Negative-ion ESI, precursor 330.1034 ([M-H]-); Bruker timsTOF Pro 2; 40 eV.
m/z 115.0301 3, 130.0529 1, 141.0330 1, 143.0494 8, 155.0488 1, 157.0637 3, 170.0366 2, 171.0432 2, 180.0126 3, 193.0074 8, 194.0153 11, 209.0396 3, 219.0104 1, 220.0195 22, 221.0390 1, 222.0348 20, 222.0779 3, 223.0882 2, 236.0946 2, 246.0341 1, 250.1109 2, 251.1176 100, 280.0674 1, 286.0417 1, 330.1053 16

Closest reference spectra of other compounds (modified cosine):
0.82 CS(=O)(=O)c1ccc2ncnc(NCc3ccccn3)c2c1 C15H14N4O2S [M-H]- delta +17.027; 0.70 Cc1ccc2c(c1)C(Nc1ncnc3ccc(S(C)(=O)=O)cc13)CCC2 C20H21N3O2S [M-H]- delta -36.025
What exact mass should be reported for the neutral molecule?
331.1103
Formula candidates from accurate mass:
C15H17N5O2S (+1.1 ppm), C11H25NO6S2 (-5.0 ppm), C12H16ClF2N7 (-5.1 ppm); 58 CHNOPSFCl formulas within 10 ppm
Which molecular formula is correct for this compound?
C15H17N5O2S
Can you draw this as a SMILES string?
CCn1nccc1CNc1ncnc2ccc(S(C)(=O)=O)cc12
